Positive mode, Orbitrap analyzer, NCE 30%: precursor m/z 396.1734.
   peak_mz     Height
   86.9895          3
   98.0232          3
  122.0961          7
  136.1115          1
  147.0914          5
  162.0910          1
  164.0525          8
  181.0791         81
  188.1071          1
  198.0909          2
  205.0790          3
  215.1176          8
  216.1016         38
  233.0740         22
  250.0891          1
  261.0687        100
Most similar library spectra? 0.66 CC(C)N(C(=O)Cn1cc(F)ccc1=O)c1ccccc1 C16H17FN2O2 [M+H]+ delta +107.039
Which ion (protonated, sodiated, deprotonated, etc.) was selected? [M+H]+
What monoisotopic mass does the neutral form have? 395.1667
Formulas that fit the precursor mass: C14H29N5O4S2 (+0.1 ppm), C17H26ClN7S (+0.6 ppm), C22H25N3O2S (-1.6 ppm), C15H28ClFN5O2P (+2.0 ppm), C14H23F6N3O3 (+4.5 ppm); 49 CHNOPSFCl formulas within 5 ppm
So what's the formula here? C22H25N3O2S
Precursor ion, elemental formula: C22H26N3O2S+
Which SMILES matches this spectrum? Cc1cc(C)c(NC(=O)CC2SC(Nc3ccc(C)c(C)c3)=NC2=O)c(C)c1
